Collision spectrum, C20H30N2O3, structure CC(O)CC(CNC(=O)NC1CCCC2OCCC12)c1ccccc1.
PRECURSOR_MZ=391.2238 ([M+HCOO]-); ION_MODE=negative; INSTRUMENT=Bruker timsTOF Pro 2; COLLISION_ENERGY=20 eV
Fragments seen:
Mz 149.0970 Int 6 "C10H13O-",
Mz 183.1136 Int 100 "C9H15N2O2-",
Mz 345.2189 Int 84 "C20H29N2O3-",
Mz 345.2281 Int 13,
Mz 391.2240 Int 81
